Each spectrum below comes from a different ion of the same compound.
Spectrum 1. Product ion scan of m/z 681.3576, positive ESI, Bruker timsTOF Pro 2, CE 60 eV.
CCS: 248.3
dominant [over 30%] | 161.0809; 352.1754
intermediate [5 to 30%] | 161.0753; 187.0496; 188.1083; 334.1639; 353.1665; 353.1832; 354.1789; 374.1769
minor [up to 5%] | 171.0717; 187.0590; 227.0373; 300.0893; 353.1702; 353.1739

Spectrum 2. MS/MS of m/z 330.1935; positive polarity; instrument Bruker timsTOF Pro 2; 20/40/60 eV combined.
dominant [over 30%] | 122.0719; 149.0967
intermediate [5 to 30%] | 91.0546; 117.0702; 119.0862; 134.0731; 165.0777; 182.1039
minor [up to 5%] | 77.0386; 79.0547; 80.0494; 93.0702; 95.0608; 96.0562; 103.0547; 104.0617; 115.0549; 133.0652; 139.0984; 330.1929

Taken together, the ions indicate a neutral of 329.1842 from 681.3576 as [2M+Na]+, 329.1862 from 330.1935 as [M+H]+.
Question: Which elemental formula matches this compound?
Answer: C17H23N5O2
Question: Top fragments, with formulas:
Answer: from the [M+H]+ precursor, 165.0777 C7H9N4O+, 149.0967 C10H13O+, 122.0719 C6H8N3+, 119.0862 C9H11+, 91.0546 C7H7+
Question: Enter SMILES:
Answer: COc1ccc(C)cc1C(C)NC(=O)NCCNc1ncccn1
Question: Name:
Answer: 3-[1-(2-methoxy-5-methylphenyl)ethyl]-1-{2-[(pyrimidin-2-yl)amino]ethyl}urea
